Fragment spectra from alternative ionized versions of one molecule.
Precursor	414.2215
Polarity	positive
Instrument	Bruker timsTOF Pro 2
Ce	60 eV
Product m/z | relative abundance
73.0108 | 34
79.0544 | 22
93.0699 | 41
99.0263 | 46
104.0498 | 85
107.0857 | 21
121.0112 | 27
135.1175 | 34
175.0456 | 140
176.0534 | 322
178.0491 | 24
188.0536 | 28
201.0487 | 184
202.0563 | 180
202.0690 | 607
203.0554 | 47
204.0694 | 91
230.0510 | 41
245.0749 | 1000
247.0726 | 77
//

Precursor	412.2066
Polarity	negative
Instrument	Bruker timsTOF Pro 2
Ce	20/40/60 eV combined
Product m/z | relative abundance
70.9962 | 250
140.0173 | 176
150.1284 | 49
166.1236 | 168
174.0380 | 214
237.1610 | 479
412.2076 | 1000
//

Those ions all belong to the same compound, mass 413.2142 from 414.2215 as [M+H]+; 413.2139 from 412.2066 as [M-H]-.
1. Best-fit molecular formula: C23H31N3O2S
2. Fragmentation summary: from the [M+H]+ precursor, 245.0749 C13H13N2OS+, 202.0690 C12H12NS+, 202.0563 C11H10N2S+, 201.0487 C11H9N2S+, 176.0534 C10H10NS+
3. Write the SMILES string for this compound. Cc1nc(-c2ccccc2)sc1C(C)NC(=O)N1CC(O)CC1C1CCCCC1
